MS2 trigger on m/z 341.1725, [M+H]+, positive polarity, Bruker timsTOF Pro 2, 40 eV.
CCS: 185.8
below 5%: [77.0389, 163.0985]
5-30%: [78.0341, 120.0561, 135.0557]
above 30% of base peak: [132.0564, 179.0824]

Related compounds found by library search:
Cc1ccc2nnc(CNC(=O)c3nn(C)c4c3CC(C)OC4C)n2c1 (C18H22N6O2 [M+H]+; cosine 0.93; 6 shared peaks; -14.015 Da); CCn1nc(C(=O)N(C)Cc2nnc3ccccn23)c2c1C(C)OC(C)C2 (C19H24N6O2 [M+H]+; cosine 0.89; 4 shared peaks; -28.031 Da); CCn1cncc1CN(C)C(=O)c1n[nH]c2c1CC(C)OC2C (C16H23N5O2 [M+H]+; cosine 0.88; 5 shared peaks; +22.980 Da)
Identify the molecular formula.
C17H20N6O2
Substructures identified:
amide; pyridine; pyrazole
Suggested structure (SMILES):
CC1Cc2c(C(=O)N(C)Cc3nnc4ccccn34)n[nH]c2C(C)O1
